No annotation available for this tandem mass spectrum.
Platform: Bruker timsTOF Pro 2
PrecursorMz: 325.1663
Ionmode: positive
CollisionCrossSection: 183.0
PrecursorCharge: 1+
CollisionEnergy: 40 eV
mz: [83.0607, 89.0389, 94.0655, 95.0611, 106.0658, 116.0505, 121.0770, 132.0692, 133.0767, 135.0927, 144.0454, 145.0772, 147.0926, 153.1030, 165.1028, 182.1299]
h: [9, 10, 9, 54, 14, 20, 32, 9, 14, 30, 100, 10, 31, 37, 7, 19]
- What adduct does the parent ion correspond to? [M+H]+
- Neutral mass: 324.1586
- Elemental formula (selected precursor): C18H21N4O2+
- Main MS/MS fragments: 153.1030 C8H13N2O+; 144.0454 C9H6NO+; 95.0611 C5H7N2+
- formula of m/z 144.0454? C9H6NO+
- Loss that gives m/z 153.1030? C10H8N2O
- Which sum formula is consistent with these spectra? C18H20N4O2
- DBE: 11
- Functional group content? amide; alcohol; benzene ring; indole; pyrrolidine; pyrazole
- Annotated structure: Cn1cc(C2CN(C(=O)c3cc4ccccc4[nH]3)CC2CO)cn1
